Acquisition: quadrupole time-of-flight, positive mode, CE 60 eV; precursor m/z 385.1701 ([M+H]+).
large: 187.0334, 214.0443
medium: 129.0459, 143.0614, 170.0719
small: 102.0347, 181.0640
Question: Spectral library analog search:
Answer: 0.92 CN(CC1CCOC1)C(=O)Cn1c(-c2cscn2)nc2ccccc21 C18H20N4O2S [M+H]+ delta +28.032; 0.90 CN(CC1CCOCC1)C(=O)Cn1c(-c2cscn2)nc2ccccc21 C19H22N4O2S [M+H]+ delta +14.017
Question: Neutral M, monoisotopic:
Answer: 384.1620
Question: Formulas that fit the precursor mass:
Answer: C20H24N4O2S (+2.2 ppm), C12H25F5N4O2S (+2.6 ppm), C15H25ClN8S (+4.4 ppm); 99 CHNOPSFCl formulas within 10 ppm
Question: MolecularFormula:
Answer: C20H24N4O2S
Question: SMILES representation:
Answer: CN(CCC1CCOCC1)C(=O)Cn1c(-c2cscn2)nc2ccccc21
